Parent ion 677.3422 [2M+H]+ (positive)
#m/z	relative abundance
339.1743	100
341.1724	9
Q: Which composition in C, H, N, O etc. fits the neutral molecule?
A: C17H26N2O3S
Q: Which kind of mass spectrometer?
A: Bruker timsTOF Pro 2
Q: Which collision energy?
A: 20 eV
Q: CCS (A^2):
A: 254.8
